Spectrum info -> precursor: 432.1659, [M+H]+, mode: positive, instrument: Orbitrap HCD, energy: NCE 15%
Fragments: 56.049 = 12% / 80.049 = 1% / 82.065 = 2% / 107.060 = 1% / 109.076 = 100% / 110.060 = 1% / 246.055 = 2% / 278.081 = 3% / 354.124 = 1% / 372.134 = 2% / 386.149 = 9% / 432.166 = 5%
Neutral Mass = 431.1594
Precursor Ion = C23H22N5O4+
Fragments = 278.081 C17H12NO3+, 56.049 C3H6N+
Formula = C23H21N5O4
Rdbe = 16
Groups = ester, alcohol, methoxy, urea, benzene ring, alkyne
Smiles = c1cc(C#Cc2cccc(C(=O)OC)c2)cc(NC(=O)N2CCn3nnc(CO)c3C2)c1
